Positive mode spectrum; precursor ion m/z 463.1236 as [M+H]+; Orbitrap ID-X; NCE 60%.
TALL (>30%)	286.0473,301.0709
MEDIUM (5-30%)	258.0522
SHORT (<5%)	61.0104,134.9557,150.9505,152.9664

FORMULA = C22H22O11
SMILES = COc1ccc(-c2cc(=O)c3c(O)cc(OC4OC(CO)C(O)C(O)C4O)cc3o2)cc1O
REPORTED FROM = Ferulopsis hystrix, Galium verum, Galium mollugo, Galium album
